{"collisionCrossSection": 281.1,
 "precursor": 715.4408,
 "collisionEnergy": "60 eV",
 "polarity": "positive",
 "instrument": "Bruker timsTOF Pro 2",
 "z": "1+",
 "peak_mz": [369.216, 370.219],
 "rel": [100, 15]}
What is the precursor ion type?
[2M+Na]+
So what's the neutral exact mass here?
346.2256
Best-fit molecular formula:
C20H30N2O3
